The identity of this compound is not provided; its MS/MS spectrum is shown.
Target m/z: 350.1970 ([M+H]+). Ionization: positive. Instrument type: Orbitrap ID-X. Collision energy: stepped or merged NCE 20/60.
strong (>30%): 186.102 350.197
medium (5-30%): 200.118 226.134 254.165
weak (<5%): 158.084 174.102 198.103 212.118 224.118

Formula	C20H23N5O
Rdbe	12
Groups	aniline nitrogen; pyridine; piperidine
Smiles	O(CC1CCN(c2ccc3c(C)cc(C)nc3n2)CC1)c1cnccn1
